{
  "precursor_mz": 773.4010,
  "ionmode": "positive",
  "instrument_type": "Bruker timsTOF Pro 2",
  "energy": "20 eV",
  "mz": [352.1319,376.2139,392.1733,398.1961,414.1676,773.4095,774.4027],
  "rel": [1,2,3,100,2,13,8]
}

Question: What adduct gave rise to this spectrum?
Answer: [2M+Na]+
Question: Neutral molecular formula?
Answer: C22H25N5O
Question: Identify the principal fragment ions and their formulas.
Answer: 398.1961 C22H25N5NaO+
